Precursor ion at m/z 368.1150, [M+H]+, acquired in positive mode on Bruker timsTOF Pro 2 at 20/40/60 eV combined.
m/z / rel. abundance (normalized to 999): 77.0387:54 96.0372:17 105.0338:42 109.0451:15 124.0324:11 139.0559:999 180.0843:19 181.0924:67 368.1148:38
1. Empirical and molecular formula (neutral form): C18H22FNO2S2
2. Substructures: methoxy; benzene ring; thiazole; aryl fluoride
3. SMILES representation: COc1ccc(CS(=O)Cc2csc(C3CCCCC3)n2)cc1F
4. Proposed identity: 2-cyclohexyl-4-{[(3-fluoro-4-methoxyphenyl)methanesulfinyl]methyl}-1,3-thiazole
